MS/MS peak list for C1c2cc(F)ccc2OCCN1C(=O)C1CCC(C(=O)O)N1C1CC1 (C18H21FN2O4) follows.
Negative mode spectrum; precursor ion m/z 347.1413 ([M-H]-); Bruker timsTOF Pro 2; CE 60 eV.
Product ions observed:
69.036:10[C4H5O-] 80.051:5[C5H6N-] 81.035:4[C5H5O-] 82.066:5[C5H8N-] 83.051:2[C5H7O-] 94.030:5[C5H4NO-] 96.046:100 97.041:6 108.046:7[C6H6NO-] 110.062:9 111.025:20[C6H4FO-] 124.078:6 151.087:36[C8H11N2O-] 153.103:4[C8H13N2O-] 179.120:8 223.108:2[C11H15N2O3-]
